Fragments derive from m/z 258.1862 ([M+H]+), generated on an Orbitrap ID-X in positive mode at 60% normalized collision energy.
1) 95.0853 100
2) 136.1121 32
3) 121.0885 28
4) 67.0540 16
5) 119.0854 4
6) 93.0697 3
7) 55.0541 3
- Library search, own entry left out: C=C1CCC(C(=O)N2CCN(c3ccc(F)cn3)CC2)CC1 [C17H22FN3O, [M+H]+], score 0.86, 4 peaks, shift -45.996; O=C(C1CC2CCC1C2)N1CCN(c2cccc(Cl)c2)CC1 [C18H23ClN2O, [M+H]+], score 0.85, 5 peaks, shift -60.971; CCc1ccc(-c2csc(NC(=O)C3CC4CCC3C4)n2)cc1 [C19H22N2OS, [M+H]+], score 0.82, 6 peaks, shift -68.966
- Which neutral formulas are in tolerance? C14H24FNO2 (-0.7 ppm), C17H23NO (+3.7 ppm)
- State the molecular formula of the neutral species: C17H23NO
- Determine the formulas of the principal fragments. 136.1121 C9H14N+; 121.0885 C8H11N+; 119.0854 C9H11+; 95.0853 C7H11+; 67.0540 C5H7+
- Hydrogen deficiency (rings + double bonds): 7
- Which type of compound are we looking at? Lipids and lipid-like molecules > Prenol lipids > Monoterpenoids
- Which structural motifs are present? amide; benzene ring
- What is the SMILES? Cc1cc(C)c(NC(=O)C2CC3CCC2C3)c(C)c1
